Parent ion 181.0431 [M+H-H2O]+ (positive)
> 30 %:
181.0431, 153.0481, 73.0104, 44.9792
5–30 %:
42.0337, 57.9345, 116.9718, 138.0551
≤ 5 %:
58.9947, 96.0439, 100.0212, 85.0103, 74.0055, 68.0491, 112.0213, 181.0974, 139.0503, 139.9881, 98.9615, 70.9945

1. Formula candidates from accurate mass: C8H10N2O2S (+0.5 ppm), C6H4F2N6 (-0.8 ppm), C8H7F5 (-2.0 ppm), C7H12ClFO3 (+2.5 ppm), C6H12FO4P (+3.4 ppm); 6 CHNOPSFCl formulas within 5 ppm
2. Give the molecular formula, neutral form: C8H10N2O2S
3. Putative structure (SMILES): Cc1nsc(NC2CC2)c1C(=O)O
4. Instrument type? Orbitrap ID-X
5. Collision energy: stepped or merged NCE 20/30/60
